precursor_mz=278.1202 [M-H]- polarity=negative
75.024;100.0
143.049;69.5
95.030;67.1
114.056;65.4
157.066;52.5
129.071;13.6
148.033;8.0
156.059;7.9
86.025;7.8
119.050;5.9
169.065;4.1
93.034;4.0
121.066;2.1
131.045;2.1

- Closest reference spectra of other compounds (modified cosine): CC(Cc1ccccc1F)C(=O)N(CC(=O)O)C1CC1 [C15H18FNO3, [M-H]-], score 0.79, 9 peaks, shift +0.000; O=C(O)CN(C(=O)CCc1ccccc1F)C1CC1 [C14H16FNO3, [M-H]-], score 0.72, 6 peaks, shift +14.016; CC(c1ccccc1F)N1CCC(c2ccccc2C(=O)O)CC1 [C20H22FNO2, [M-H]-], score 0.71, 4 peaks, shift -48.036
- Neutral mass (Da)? 279.1271
- Candidate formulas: C15H18FNO3 (+1.5 ppm), C10H18F5NO2 (+6.1 ppm), C8H15F2N7O2 (+7.0 ppm), C13H15F2N5 (-7.4 ppm); 17 CHNOPSFCl formulas within 10 ppm
- Which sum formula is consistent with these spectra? C15H18FNO3
- Peak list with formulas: 143.049 C10H7O-; 95.030 C6H4F-; 75.024 C6H3-
- How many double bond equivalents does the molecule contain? 7
- Give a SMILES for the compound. CC(CC(=O)N(CC(=O)O)C1CC1)c1ccccc1F
- Can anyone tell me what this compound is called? 2-[N-cyclopropyl-3-(2-fluorophenyl)butanamido]acetic acid
- Which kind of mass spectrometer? Bruker timsTOF Pro 2
- Energy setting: 60 eV
- CCS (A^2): 166.1
